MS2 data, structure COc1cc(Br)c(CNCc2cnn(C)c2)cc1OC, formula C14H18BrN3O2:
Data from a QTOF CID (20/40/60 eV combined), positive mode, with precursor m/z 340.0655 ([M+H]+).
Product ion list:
DOMINANT (30-100%): 95.0607 [C5H7N2+]	228.9864 [C9H10BrO2+]
INTERMEDIATE (5-30%): 107.0498 [C7H7O+]	184.9599 [C7H6BrO+]
CCS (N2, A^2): 173.3
